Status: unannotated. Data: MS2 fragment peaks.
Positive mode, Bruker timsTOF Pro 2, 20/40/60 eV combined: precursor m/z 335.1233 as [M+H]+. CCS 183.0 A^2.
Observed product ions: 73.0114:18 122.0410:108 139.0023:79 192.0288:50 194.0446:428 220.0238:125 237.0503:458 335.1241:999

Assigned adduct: [M+H]+. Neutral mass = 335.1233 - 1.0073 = 334.1160 Da.
formula_candidates=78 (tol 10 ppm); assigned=C17H19FN2O2S; error=+2.7 ppm; rdbe=9
Diagnostic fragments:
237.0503 C11H10FN2OS+, loss of C6H10O
220.0238 C11H7FNOS+, loss of C6H13NO
194.0446 C10H9FNS+, loss of C7H11NO2
192.0288 C10H7FNS+, loss of C7H13NO2
Which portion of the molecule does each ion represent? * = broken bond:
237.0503 *NC(=O)c1sc(-c2ccc(F)cc2)nc1C
220.0238 *C(=O)c1sc(-c2ccc(F)cc2)nc1C
194.0446 *c1sc(-c2ccc(F)cc2)nc1C
192.0288 *c1sc(-c2ccc(F)cc2)nc1C
Answer: C17H19FN2O2S, Cc1nc(-c2ccc(F)cc2)sc1C(=O)NC1(CO)CCCC1
